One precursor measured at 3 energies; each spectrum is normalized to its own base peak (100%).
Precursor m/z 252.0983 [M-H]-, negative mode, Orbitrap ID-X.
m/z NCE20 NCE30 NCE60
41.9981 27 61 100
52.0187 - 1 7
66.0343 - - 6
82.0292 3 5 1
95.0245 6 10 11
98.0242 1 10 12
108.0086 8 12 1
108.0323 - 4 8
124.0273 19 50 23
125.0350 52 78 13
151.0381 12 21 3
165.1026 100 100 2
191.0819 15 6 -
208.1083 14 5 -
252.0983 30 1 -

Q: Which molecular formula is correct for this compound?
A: C11H15N3O4
Q: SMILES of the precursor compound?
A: C(C(C)C)C(NC(=O)c1ccc(=O)[nH]n1)C(=O)O
